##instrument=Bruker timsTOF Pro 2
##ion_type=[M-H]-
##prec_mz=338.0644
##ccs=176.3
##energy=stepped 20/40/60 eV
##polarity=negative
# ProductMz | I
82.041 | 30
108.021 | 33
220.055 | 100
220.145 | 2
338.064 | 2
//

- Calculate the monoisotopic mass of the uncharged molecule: 339.0711
- State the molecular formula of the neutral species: C14H17N3O3S2
- Elemental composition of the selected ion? C14H16N3O3S2-
- Enter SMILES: c1(C(C)C(=O)Nc2ccnn2C2CCS(=O)(=O)C2)cccs1
